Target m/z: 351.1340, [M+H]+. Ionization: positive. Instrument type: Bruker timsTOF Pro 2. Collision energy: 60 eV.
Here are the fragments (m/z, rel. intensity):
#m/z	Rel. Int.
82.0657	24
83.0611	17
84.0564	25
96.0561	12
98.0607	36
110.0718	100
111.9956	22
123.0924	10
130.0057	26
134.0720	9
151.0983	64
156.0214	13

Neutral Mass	350.1258
Formula	C15H19ClN6O2
Smiles	Cc1nnc2n1CC(C(=O)NCCOc1ncccc1Cl)N(C)C2
Name	N-{2-[(3-chloropyridin-2-yl)oxy]ethyl}-3,7-dimethyl-5H,6H,7H,8H-[1,2,4]triazolo[4,3-a]pyrazine-6-carboxamide
